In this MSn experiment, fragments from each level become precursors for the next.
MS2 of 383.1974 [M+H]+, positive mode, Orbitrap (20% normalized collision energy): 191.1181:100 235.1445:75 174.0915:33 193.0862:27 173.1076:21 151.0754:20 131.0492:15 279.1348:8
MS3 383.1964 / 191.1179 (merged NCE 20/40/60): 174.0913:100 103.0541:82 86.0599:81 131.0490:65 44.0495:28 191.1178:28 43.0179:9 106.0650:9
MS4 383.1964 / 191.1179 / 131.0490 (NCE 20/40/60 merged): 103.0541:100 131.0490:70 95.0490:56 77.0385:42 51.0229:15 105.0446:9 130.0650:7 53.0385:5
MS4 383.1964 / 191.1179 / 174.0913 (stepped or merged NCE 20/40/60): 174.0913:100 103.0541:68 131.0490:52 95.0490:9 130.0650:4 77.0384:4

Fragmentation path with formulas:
C22H27N2O4+, minus C11H12O3 gives C11H15N2O+, minus C2H8N2 gives C9H7O+
C22H27N2O4+, minus C11H12O3 gives C11H15N2O+, minus H3N gives C11H12NO+
Question: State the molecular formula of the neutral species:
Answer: C22H26N2O4
Question: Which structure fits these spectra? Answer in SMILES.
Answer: COc1cccc(CCC(=O)N2CCNC(=O)CC2c2ccccc2)c1OC
